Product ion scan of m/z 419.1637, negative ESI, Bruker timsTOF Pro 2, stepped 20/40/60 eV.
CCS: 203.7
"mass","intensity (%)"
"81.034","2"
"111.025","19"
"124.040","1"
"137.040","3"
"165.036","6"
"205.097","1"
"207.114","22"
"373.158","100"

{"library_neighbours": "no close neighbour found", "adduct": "[M+HCOO]-", "neutral_mass": "374.1642", "formula": "C20H23FN2O4", "fragments": "373.158 C20H22FN2O4-; 207.114 C11H15N2O2-; 111.025 C6H4FO-", "neutral_losses": "CH2O2 (formic acid from the adduct) to 373.158", "smiles": "c1(F)cccc(OC(C)C(=O)N2CCC(NC(=O)c3ccoc3C)CC2)c1"}
